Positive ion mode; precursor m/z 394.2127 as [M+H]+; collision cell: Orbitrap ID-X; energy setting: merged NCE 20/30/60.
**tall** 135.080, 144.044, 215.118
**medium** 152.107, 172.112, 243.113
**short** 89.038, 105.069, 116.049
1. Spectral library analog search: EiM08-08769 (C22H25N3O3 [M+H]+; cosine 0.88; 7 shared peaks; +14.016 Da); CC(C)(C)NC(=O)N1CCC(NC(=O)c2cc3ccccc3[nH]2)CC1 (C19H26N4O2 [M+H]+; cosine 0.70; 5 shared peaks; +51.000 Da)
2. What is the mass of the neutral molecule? 393.2052
3. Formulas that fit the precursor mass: C15H29ClFN7O2 (-0.3 ppm), C23H27N3O3 (+0.5 ppm), C17H28N7O2P (+3.1 ppm), C20H34ClF2NS (-3.6 ppm), C13H28FN9O2S (-4.2 ppm); 32 CHNOPSFCl formulas within 5 ppm
4. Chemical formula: C23H27N3O3
5. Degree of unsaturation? 12
6. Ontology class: Carboxylic acids and derivatives
7. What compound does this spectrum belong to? EiM08-08651
8. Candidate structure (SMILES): COc1ccc(CCNC(=O)C(NC(=O)c2cc3ccccc3[nH]2)C(C)C)cc1
